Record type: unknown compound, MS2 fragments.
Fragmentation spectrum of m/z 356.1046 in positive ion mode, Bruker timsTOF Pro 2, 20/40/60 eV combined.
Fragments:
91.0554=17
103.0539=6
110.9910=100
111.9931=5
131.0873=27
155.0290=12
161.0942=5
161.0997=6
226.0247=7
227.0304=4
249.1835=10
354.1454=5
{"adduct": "[M+H]+", "formula": "C18H17N3O3S", "smiles": "O=C(Cn1nc(-c2cccs2)oc1=O)NC1(c2ccccc2)CCC1", "name": "2-[2-oxo-5-(thiophen-2-yl)-2,3-dihydro-1,3,4-oxadiazol-3-yl]-N-(1-phenylcyclobutyl)acetamide"}
